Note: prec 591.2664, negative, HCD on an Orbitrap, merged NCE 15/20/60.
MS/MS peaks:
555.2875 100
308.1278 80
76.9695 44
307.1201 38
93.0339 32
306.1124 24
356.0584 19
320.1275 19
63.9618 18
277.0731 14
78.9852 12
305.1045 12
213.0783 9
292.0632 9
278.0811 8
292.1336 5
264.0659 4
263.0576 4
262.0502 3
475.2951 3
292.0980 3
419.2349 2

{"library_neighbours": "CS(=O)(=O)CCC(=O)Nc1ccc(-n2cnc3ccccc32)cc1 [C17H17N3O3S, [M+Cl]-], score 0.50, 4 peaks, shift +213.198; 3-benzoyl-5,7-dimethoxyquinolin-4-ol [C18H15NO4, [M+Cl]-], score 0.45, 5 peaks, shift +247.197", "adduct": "[M+Cl]-", "neutral_mass": "556.2971", "candidate_formulas": "C31H44N2O5S (-0.2 ppm), C26H47F3N2O3S2 (-1.8 ppm), C32H46ClN2O2P (-2.8 ppm), C27H38ClFN10 (+3.0 ppm), C27H37F5N6O (+3.8 ppm); 136 CHNOPSFCl formulas within 5 ppm", "formula": "C31H44N2O5S", "neutral_losses": "ClH (hydrogen chloride) to 555.2875", "class": "Carbonyl compounds", "name": "Dronedarone", "smiles": "CCCCc1oc2ccc(NS(C)(=O)=O)cc2c1C(=O)c1ccc(OCCCN(CCCC)CCCC)cc1"}
